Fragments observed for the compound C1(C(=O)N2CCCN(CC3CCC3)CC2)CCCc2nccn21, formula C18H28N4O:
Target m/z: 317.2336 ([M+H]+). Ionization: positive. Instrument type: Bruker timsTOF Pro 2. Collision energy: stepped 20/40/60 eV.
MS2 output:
1) peak 317.234 100 = C18H29N4O+
2) peak 121.077 29 = C7H9N2+
3) peak 149.072 25 = C8H9N2O+
4) peak 169.171 7 = C10H21N2+
5) peak 119.061 5 = C7H7N2+
6) peak 81.046 4 = C4H5N2+
7) peak 289.203 4 = C16H25N4O+
8) peak 122.085 3 = C7H10N2+
